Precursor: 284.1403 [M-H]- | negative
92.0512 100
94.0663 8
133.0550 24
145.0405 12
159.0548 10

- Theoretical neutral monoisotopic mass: 285.1477
- Which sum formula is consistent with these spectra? C16H19N3O2
- functional_groups: amide, benzene ring
- Structure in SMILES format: CC(=O)Nc1cccc(C(=O)NCc2ccc(C)n2C)c1
- MS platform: Bruker timsTOF Pro 2
- Energy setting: 60 eV
- Collision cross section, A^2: 172.3
